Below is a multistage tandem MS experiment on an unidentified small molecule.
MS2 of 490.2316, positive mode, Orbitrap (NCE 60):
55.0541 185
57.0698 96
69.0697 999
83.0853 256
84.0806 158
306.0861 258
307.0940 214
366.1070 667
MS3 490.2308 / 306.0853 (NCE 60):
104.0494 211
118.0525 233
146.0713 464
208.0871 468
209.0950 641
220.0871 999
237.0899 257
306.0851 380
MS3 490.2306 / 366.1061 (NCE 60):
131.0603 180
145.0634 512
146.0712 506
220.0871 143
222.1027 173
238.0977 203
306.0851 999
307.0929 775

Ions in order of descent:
C26H31F3N3O3+, minus C11H20O2 gives C15H11F3N3O+
C26H31F3N3O3+, minus C9H16 gives C17H15F3N3O3+
By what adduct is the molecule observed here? [M+H]+
Molecular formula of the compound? C26H30F3N3O3
What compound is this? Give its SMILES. CC1CC(n2c(Nc3ccc(OC(F)(F)F)cc3)nc3cc(CCC(=O)O)ccc32)CC(C)(C)C1
